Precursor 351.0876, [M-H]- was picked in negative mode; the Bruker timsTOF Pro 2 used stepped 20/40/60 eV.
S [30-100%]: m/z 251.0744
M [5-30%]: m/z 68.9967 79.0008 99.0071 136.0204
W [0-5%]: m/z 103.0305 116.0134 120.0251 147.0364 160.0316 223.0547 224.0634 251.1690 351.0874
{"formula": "C16H12F4N4O", "smiles": "Fc1ccc2c(NCc3cccnc3OCC(F)(F)F)ncnc2c1"}
